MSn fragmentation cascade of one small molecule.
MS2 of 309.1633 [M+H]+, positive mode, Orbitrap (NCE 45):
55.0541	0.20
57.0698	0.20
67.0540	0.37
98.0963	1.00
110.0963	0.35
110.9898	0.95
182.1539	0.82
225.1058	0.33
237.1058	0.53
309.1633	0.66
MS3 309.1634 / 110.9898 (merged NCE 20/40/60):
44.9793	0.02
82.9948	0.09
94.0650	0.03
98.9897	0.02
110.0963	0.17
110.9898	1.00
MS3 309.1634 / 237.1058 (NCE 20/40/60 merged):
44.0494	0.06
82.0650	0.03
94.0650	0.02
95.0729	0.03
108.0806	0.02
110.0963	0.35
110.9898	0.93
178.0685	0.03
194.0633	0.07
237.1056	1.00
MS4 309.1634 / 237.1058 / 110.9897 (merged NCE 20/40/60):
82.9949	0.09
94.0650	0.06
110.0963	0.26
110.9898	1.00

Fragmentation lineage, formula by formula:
C16H25N2O2S+, minus C11H22N2O gives C5H3OS+
C16H25N2O2S+, minus C4H8O gives C12H17N2OS+, minus C7H14N2 gives C5H3OS+
Which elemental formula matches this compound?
C16H24N2O2S
In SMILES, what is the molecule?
O=C(NCC1CCN(C2CCOCC2)CC1)c1cccs1
